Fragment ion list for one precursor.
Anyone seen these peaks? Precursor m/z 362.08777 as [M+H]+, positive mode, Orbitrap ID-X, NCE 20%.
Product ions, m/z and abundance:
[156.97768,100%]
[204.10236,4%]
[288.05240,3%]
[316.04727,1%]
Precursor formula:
C18H20NO3S2+
If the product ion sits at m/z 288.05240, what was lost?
C3H6O2
What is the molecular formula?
C18H19NO3S2
Note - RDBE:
10
Tentative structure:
C(=O)(c1ccc(SC)s1)N1Cc2ccccc2CC1C(=O)OCC
